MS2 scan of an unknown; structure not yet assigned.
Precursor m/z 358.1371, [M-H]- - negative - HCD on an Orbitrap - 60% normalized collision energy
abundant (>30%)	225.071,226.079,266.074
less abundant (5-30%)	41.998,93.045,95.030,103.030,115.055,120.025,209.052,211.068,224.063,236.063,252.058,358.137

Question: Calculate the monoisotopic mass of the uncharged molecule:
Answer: 359.1434
Question: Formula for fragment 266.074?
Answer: C15H9FN3O-
Question: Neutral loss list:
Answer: C7H8 (toluene) to 266.074
Question: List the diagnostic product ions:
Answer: 41.998 = cyanate
Question: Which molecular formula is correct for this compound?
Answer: C22H18FN3O
Question: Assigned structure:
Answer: O=C(CCc1ccccc1)Nc1c(-c2ccc(F)cc2)nc2ccccn12
